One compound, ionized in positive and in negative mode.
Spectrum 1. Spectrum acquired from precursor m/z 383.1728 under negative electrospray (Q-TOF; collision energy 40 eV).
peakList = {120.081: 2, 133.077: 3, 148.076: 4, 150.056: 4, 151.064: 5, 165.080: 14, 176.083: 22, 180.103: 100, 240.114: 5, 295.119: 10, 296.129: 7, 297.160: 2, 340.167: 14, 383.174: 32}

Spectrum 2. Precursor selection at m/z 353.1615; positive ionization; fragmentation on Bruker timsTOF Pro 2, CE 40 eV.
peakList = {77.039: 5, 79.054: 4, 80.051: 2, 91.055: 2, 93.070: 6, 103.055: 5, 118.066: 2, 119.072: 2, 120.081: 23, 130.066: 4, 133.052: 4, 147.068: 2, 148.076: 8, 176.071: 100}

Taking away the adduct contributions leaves 384.1801 from 383.1728 as [M-H]-; 384.1804 from 353.1615 as [M+H-CH3OH]+.
Q: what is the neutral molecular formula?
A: C20H24N4O4
Q: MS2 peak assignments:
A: from the [M-H]- precursor, 340.167 C19H22N3O3-, 295.119 C16H15N4O2-, 240.114 C14H14N3O-, 180.103 C10H14NO2-, 176.083 C9H10N3O-
Q: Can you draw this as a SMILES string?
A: CCCc1c(C(=O)Nc2cccc(N3CCNC3=O)c2)[nH]c(C)c1C(=O)OC
Q: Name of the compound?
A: methyl 2-methyl-5-{[3-(2-oxoimidazolidin-1-yl)phenyl]carbamoyl}-4-propyl-1H-pyrrole-3-carboxylate
